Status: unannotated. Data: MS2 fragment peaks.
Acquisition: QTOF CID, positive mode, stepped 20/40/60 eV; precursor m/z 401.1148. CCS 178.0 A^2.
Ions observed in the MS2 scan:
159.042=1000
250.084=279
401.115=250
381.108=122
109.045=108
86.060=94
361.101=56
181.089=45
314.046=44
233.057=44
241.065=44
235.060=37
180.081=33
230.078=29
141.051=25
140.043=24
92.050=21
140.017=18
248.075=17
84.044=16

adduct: [M+H]+
formula: C18H19F3N2O3S
smiles: O=S(=O)(c1cccc(NCc2ccc(C(F)(F)F)cc2)c1)N1CCOCC1
